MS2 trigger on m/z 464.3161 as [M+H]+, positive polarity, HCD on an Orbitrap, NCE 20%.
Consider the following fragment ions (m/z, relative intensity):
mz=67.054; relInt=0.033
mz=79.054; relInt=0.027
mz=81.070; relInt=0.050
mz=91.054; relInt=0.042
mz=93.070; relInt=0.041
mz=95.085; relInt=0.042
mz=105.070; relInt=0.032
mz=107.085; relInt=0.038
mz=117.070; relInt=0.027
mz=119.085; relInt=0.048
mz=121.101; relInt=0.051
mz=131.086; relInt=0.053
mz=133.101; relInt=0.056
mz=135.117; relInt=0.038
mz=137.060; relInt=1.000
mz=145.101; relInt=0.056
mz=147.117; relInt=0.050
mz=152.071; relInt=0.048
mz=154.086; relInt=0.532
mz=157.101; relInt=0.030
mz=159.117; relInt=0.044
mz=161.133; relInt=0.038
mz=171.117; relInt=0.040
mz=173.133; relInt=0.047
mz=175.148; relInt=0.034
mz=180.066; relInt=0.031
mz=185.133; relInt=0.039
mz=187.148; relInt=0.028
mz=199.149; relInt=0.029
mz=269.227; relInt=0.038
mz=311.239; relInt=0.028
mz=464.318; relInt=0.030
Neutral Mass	463.3086
Precursor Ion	C30H42NO3+
Fragments	154.086 C8H12NO2+, 137.060 C8H9O2+, 133.101 C10H13+
Formula	C30H41NO3
Smiles	C(=CCC=CCC=CCC=CCC=CCC)CC=CCCC(=O)NCCc1ccc(O)c(O)c1
Name	dopamine-C22:6
